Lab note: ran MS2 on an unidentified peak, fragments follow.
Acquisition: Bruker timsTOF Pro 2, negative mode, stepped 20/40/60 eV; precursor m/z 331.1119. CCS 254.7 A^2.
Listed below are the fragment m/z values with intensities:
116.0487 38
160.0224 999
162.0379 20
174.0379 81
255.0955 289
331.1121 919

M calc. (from [M-H]-): 331.1119 + 1.0073 = 332.1192 Da
Elemental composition C17H20N2O3S (-0.9 ppm, RDBE 9), picked from 74 formulas within 10 ppm.
Major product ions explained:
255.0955 C15H15N2S-, loss of C2H4O3
174.0379 C10H8NS-, loss of C7H11NO3
160.0224 C9H6NS-, loss of C8H13NO3
116.0487 C8H6N-, loss of C9H13NO3S
Each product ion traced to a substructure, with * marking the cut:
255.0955 *CC1(*)CCN(Cc2ncc(-c3ccccc3)s2)C1
174.0379 *Cc1ncc(-c2ccccc2)s1
160.0224 *c1ncc(-c2ccccc2)s1
Structure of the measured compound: 3-(methoxymethyl)-1-[(5-phenyl-1,3-thiazol-2-yl)methyl]pyrrolidine-3-carboxylic acid, C17H20N2O3S, COCC1(C(=O)O)CCN(Cc2ncc(-c3ccccc3)s2)C1.
